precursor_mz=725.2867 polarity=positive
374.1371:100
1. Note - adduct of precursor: [2M+Na]+
2. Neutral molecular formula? C21H21NO4
3. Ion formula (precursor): C42H42N2NaO8+
4. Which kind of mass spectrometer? Bruker timsTOF Pro 2
5. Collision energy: stepped 20/40/60 eV
6. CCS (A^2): 265.9
